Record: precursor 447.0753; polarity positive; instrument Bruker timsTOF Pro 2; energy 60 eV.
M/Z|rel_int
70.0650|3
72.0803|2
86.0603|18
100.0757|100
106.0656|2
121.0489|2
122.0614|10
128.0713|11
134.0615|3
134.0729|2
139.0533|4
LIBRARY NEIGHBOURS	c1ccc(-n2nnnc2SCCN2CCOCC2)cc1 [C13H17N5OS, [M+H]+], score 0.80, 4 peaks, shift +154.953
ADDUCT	[M+Na]+
NEUTRAL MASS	424.0860
FORMULA	C19H21ClN2O5S
FRAGMENTS	128.0713 C6H10NO2+; 122.0614 C7H8NO+; 100.0757 C5H10NO+; 86.0603 C4H8NO+
SMILES	c1(OCC(=O)N2CCOCC2)ccc(N(C)S(=O)(=O)c2ccc(Cl)cc2)cc1
